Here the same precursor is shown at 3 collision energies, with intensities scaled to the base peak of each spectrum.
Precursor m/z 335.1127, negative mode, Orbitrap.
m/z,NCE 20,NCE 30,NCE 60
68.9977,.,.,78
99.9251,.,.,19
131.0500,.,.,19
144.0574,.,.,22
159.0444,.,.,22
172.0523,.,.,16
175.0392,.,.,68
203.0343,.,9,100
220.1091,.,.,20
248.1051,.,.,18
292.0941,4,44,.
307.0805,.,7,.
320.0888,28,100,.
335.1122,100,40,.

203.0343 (C11H7O4-) becomes the base peak at high energy, while 335.1122 (C17H19O7-) holds that role at low energy.
- Anyone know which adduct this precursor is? [M-H]-
- Peak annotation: 320.0888 C16H16O7-, 292.0941 C15H16O6-, 248.1051 C14H16O4-, 220.1091 C13H16O3-, 203.0343 C11H7O4-, 175.0392 C10H7O3-, 172.0523 C11H8O2-, 159.0444 C10H7O2-
- MolecularFormula: C17H20O7
- SMILES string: c1(C)c(CCOCCOC)c(=O)oc2c(C=O)c(O)c(OC)cc12
